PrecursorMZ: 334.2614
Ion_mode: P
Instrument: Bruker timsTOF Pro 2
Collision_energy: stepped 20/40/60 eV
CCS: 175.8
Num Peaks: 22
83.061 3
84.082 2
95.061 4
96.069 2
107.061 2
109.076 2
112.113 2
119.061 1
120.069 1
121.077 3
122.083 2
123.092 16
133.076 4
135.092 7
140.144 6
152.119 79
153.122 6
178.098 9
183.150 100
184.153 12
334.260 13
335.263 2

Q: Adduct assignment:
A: [M+H]+
Q: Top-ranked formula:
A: C18H31N5O
Q: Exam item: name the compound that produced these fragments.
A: N-[2-(1-ethylpiperidin-4-yl)ethyl]-3-(1-methyl-1H-imidazol-2-yl)pyrrolidine-1-carboxamide
Q: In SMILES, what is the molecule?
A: CCN1CCC(CCNC(=O)N2CCC(c3nccn3C)C2)CC1
